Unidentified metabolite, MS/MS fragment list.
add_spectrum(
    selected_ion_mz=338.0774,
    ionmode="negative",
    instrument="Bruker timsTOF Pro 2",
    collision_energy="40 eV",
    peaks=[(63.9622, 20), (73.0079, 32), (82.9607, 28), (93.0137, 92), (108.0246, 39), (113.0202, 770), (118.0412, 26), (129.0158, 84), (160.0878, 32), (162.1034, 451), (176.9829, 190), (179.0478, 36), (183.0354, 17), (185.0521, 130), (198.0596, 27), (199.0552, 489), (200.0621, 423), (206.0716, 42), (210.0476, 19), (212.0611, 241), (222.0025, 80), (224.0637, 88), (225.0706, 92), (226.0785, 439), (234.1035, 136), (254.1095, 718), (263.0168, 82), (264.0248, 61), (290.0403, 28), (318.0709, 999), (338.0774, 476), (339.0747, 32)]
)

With [M-H]- as the ion type, we get M = 338.0774 + 1.0073 = 339.0847.
Elemental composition C15H15F2N3O2S (-1.9 ppm, RDBE 9), picked from 86 formulas within 10 ppm.
Fragment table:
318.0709 C15H13FN3O2S-, loss of hydrogen fluoride (FH)
264.0248 C11H7FN3O2S-, loss of C4H7F
263.0168 C11H6FN3O2S-, loss of C4H8F
176.9829 C6H3F2O2S-, loss of C9H11N3
162.1034 C9H12N3-, loss of C6H2F2O2S
160.0878 C9H10N3-, loss of C6H4F2O2S
113.0202 C6H3F2-, loss of C9H11N3O2S
93.0137 C6H2F-, loss of C9H12FN3O2S
73.0079 C6H-, loss of C9H13F2N3O2S
Putative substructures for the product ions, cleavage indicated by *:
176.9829 *S(=O)(=O)c1ccc(F)cc1F
162.1034 *Nc1cccnc1N1CCCC1
160.0878 *Nc1cccnc1N1CCCC1
113.0202 *c1ccc(F)cc1F
Note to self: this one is O=S(=O)(Nc1cccnc1N1CCCC1)c1ccc(F)cc1F, C15H15F2N3O2S.
